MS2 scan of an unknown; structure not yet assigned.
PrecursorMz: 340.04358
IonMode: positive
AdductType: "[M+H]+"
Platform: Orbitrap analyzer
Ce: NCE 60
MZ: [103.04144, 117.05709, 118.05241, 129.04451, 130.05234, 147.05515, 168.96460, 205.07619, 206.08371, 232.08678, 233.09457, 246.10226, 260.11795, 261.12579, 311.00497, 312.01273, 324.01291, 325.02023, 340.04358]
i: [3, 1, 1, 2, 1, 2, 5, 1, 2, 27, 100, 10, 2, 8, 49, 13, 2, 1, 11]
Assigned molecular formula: C17H14BrN3. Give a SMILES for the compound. CCn1c2ccccc2n2cc(-c3ccc(Br)cc3)nc12.
